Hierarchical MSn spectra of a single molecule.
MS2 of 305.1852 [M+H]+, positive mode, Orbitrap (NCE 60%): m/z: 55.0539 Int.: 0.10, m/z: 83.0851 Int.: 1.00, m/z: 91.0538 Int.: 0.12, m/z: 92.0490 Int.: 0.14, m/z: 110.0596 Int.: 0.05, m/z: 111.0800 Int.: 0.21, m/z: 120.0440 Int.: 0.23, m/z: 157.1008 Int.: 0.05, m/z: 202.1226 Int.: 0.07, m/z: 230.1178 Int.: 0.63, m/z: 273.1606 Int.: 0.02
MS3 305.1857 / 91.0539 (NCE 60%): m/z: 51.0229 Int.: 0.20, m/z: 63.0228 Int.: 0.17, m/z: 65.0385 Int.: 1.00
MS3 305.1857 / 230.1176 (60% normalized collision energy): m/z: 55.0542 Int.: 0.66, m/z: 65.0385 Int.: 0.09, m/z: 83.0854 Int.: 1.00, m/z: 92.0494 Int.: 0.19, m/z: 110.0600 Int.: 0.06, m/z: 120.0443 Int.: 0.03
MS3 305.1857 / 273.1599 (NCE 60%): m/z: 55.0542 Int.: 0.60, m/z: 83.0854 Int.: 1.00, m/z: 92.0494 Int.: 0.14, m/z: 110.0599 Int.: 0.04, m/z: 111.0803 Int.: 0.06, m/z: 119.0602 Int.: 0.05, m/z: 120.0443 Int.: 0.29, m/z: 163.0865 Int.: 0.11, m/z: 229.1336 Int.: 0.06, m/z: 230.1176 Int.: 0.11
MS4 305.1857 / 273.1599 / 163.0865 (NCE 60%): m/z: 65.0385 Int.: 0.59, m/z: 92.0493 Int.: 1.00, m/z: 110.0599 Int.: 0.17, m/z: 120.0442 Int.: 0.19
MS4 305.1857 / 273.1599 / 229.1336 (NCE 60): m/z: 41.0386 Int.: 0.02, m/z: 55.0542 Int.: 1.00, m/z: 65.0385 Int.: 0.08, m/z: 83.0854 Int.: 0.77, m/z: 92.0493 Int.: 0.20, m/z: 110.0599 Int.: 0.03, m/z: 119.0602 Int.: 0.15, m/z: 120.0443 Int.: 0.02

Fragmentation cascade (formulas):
C17H25N2O3+, minus C10H18N2O3 gives C7H7+
C17H25N2O3+, minus C3H9NO gives C14H16NO2+
C17H25N2O3+, minus CH4O gives C16H21N2O2+, minus C7H10O gives C9H11N2O+
C17H25N2O3+, minus CH4O gives C16H21N2O2+, minus C2H4O gives C14H17N2O+
- Formula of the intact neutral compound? C17H24N2O3
- Enter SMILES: COCCNC(=O)c1cccc(NC(=O)C2CCCCC2)c1
